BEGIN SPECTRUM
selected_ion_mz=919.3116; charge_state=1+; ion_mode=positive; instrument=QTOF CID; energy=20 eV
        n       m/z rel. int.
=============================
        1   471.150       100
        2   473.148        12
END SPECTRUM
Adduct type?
[2M+Na]+
Molecule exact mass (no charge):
448.1603
State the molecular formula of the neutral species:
C21H28N4O3S2
